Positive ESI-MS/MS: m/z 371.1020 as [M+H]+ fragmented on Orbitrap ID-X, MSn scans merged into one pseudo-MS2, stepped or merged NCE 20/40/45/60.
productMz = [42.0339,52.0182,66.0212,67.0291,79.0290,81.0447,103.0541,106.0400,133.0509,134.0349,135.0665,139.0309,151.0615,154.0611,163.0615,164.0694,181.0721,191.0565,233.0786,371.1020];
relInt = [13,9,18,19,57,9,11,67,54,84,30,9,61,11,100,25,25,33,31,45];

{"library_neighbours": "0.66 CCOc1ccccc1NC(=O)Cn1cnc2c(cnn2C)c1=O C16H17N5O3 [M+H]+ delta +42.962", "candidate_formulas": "C17H15ClN6O2 (+0.6 ppm), C17H14F4N2O3 (+1.8 ppm), C15H19FN4O2S2 (+3.7 ppm); 72 CHNOPSFCl formulas within 5 ppm", "formula": "C17H15ClN6O2", "fragments": "163.0615 C7H7N4O+, 151.0615 C6H7N4O+, 134.0349 C6H4N3O+", "rdbe": "13", "groups": "benzene ring; imidazole; pyrimidine; aryl chloride", "smiles": "Cn1cnc2ncn(Cc3nc(CCc4ccc(Cl)cc4)no3)c(=O)c21"}
